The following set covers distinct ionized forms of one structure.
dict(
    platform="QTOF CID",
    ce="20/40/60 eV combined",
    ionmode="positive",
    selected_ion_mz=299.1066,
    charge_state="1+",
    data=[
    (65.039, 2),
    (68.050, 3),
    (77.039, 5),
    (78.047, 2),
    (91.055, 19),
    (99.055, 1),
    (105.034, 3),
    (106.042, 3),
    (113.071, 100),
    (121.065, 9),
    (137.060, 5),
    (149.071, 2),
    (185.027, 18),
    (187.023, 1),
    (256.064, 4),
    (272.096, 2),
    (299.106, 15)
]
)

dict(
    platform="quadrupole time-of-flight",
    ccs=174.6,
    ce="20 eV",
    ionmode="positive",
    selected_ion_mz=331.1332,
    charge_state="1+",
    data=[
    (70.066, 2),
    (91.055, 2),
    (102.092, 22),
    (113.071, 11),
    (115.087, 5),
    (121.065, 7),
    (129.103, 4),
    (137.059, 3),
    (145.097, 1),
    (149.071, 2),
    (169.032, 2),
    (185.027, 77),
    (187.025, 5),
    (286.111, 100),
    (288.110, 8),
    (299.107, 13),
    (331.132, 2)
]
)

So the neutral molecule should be 330.1255 from 299.1066 as [M+H-CH3OH]+; 330.1259 from 331.1332 as [M+H]+.
1. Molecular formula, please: C14H22N2O5S
2. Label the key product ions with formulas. from the [M+H]+ precursor, 299.107 C13H19N2O4S+; 286.111 C13H20NO4S+; 185.027 C8H9O3S+; 113.071 C5H9N2O+; 102.092 C5H12NO+
3. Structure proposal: COCCN(C(C)C(N)=O)S(=O)(=O)c1ccc(OC)c(C)c1
